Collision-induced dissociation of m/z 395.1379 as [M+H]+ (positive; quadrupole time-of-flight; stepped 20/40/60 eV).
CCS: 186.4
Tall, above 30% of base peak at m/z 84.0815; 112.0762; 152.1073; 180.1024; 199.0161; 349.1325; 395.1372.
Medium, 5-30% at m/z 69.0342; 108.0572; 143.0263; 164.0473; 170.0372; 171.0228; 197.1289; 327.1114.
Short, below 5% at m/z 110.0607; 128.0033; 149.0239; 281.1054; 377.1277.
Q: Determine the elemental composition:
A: C19H23ClN2O5
Q: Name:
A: 2-(3-chloro-4-methoxyphenyl)-2-[(1-cyclopropanecarbonylpiperidin-3-yl)formamido]acetic acid
Q: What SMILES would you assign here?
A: COc1ccc(C(NC(=O)C2CCCN(C(=O)C3CC3)C2)C(=O)O)cc1Cl
